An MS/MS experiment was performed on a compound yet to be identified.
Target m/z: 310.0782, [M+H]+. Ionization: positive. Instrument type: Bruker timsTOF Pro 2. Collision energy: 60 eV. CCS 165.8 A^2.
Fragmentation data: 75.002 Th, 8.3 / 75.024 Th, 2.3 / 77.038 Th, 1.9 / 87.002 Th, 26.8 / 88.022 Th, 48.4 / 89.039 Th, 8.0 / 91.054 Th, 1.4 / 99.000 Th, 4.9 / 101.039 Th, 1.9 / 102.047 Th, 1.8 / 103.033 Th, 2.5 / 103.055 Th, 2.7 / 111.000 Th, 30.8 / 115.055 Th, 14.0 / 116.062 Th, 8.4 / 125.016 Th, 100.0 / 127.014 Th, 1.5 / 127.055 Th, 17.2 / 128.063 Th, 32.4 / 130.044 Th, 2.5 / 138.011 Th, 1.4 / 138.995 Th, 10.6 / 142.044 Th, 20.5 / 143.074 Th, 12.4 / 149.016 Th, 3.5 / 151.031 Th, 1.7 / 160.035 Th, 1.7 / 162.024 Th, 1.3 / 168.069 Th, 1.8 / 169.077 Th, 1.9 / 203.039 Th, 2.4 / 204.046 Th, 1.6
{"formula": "C14H16ClN3OS", "name": "rac-(2R,3R)-2-(4-chlorophenyl)-1-(3-ethyl-1,2,4-thiadiazol-5-yl)pyrrolidin-3-ol", "smiles": "CCc1nsc(N2CCC(O)C2c2ccc(Cl)cc2)n1"}
